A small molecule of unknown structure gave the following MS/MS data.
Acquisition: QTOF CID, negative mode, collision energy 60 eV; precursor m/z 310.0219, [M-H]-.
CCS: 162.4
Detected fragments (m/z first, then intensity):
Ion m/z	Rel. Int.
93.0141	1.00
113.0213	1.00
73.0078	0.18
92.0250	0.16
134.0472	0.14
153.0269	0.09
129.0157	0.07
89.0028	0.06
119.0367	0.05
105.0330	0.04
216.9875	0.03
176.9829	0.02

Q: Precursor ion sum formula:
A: C11H6F2N5O2S-
Q: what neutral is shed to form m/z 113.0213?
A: C5H3N5O2S
Q: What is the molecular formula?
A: C11H7F2N5O2S
Q: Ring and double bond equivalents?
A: 10
Q: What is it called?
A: 3,5-difluoro-N-{[1,2,4]triazolo[1,5-a]pyrimidin-2-yl}benzene-1-sulfonamide
Q: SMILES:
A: c1cnc2nc(NS(=O)(=O)c3cc(F)cc(F)c3)nn2c1
